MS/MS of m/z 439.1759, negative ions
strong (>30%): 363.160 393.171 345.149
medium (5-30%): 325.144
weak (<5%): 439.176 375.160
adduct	[M+HCOO]-
formula	C21H27FO6
fragments	393.171 C21H26FO6-; 363.160 C20H24FO5-; 345.149 C20H22FO4-
name	triamcinolone
smiles	CC12C=CC(=O)C=C1CCC1C3CC(O)C(O)(C(=O)CO)C3(C)CC(O)C12F
instrument	Orbitrap ID-X
collision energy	NCE 15
